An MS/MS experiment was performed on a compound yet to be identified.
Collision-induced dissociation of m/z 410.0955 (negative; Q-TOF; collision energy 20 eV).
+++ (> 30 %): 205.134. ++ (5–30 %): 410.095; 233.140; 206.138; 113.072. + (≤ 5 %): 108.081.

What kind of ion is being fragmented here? [M-H]-. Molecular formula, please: C16H21N5O4S2. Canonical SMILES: C#CCCC1(CCNC(=O)C2CCCN2S(=O)(=O)c2sc(=O)[nH]c2C)N=N1.
